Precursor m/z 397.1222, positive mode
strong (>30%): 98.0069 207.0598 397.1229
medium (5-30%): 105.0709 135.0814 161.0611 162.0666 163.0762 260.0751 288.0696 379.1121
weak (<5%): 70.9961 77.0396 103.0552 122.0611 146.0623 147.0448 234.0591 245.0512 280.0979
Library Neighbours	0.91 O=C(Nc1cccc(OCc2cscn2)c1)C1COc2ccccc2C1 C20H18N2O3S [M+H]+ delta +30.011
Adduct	[M+H]+
Neutral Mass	396.1144
Formula	C21H20N2O4S
Fragments	379.1121 C21H19N2O3S+; 260.0751 C14H14NO2S+; 207.0598 C10H11N2OS+; 163.0762 C10H11O2+; 161.0611 C10H9O2+; 135.0814 C9H11O+; 105.0709 C8H9+; 98.0069 C4H4NS+
Smiles	C(=O)(Nc1cccc(OCc2cscn2)c1)C1COc2ccc(OC)cc2C1
Instrument	Bruker timsTOF Pro 2
Collision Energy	20/40/60 eV combined
Ccs	190.7
